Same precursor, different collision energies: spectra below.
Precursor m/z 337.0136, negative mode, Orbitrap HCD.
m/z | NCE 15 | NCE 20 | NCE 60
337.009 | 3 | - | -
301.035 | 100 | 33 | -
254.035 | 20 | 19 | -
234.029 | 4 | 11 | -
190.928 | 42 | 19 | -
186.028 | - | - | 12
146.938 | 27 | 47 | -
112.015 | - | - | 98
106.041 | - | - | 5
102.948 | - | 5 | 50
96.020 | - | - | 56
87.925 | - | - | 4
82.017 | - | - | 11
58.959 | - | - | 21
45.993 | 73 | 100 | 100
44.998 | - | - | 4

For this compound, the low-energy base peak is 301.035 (C8H6F5N4O3-) and the high-energy base peak is 45.993 (NO2-).
Question: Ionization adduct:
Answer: [M+Cl]-
Question: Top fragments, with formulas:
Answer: 301.035 C8H6F5N4O3-; 254.035 C8H5F5N3O-; 234.029 C8H4F4N3O-; 112.015 C3H2N3O2-; 96.020 C3H2N3O-; 45.993 NO2-
Question: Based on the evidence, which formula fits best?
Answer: C8H7F5N4O3
Question: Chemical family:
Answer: Organic nitro compounds
Question: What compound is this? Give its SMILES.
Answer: O=C(Cn1ccnc1[N+](=O)[O-])NCC(F)(F)C(F)(F)F
Question: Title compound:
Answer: EF-5
